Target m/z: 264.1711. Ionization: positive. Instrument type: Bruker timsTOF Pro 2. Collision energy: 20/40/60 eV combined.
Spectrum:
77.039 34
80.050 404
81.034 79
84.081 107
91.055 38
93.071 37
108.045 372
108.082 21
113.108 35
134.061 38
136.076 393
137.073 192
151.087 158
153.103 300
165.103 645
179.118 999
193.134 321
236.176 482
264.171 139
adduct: [M+H]+
formula: C14H21N3O2
smiles: CCOc1cccc(CN2CCCNC(=O)C2C)n1
